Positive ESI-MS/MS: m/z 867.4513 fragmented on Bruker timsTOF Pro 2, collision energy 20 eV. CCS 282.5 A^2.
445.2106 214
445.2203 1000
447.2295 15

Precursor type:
[2M+Na]+
So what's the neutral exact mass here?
422.2293
Empirical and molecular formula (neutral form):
C22H29F3N4O
